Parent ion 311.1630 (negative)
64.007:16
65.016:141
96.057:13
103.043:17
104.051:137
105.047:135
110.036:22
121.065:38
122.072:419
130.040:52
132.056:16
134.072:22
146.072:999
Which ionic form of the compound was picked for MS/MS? [M-H]-
Elemental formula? C16H20N6O
Write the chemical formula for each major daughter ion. 146.072 C8H8N3-; 130.040 C7H4N3-; 122.072 C6H8N3-; 105.047 C6H5N2-; 104.051 C7H6N-; 65.016 C3HN2-
Unsaturation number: 10
Molecular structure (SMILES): Cc1cc(C)c(C#N)c(NCC2CCOC2c2nnc(C)[nH]2)n1
Instrument: Bruker timsTOF Pro 2
CE: 60 eV
Collision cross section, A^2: 179.7
